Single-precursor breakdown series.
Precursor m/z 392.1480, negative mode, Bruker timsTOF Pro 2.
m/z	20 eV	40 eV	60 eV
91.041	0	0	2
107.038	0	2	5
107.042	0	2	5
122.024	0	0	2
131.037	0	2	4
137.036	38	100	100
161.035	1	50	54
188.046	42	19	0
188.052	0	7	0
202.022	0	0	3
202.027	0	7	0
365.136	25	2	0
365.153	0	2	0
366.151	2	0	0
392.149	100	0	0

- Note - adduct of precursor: [M-H]-
- Formula: C19H19N7O3
- Proposed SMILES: c1(N2CCC(NC(=O)c3cnn(-c4ccc([N+](=O)[O-])cc4)c3)CC2)ncccn1
